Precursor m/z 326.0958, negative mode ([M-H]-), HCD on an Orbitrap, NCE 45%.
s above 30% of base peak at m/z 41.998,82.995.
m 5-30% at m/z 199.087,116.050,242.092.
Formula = C17H17N3O2S
Fragments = 242.092 C13H12N3O2-; 199.087 C12H11N2O-; 116.050 C8H6N-; 82.995 C4H3S-; 41.998 CNO-
Diagnostic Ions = 41.998 = cyanate
Rdbe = 11
Class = Indolecarboxylic acids and derivatives
Smiles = O=C(NCCCNC(=O)c1cccs1)c1cc2ccccc2[nH]1
Name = N-{3-[(thiophen-2-ylcarbonyl)amino]propyl}-1H-indole-2-carboxamide
